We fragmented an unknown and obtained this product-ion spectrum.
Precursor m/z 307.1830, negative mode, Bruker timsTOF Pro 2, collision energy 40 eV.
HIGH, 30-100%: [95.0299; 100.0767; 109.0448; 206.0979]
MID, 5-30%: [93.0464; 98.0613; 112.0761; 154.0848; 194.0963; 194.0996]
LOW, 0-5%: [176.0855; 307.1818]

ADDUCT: [M-H]-
NEUTRAL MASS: 308.1900
PRECURSOR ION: C17H24FN2O2-
FRAGMENTS: 112.0761 C6H10NO-, 100.0767 C5H10NO-, 95.0299 C6H4F-
FORMULA: C17H25FN2O2
RDBE: 6
GROUPS: amide; benzene ring; aryl fluoride
NAME: N'-[2-(4-fluorophenyl)propan-2-yl]-N-propylpentanediamide
SMILES: CCCNC(=O)CCCC(=O)NC(C)(C)c1ccc(F)cc1
